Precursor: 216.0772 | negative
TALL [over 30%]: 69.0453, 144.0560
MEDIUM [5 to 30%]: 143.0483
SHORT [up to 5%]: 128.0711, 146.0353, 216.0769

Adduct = [M-H]-
Neutral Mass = 217.0851
Candidate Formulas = C8H15ClF3N (-0.2 ppm), C11H11N3O2 (-3.0 ppm), C6H11F4N3O (+3.0 ppm); 4 CHNOPSFCl formulas within 5 ppm
Formula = C11H11N3O2
Fragments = 144.0560 C8H6N3-; 143.0483 C8H5N3-
Groups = carboxylic acid, benzene ring
Smiles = CCn1cnnc1-c1ccc(C(=O)O)cc1
Instrument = Orbitrap ID-X
Collision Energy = NCE 30%
